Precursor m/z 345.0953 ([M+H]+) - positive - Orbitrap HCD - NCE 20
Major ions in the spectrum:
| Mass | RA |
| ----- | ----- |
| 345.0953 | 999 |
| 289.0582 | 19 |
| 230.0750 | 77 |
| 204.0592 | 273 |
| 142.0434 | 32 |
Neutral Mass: 344.0878
Precursor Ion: C15H17N6S2+
Fragments: 230.0750 C12H12N3S+; 204.0592 C10H10N3S+; 142.0434 C5H8N3S+
Formula: C15H16N6S2
Groups: aniline nitrogen; piperazine; thiophene
Smiles: Cc1nnc(N2CCN(c3ccc(-c4cccs4)nn3)CC2)s1
